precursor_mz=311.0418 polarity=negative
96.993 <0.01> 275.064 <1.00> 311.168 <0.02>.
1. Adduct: [M+Cl]-
2. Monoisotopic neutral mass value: 276.0722
3. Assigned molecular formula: C11H11F3N2O3
4. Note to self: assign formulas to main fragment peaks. 275.064 C11H10F3N2O3-
5. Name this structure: flutamide
6. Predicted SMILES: FC(F)(F)c1cc(NC(=O)C(C)C)ccc1[N+](=O)[O-]
7. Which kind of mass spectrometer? Orbitrap ID-X
8. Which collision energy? NCE 20
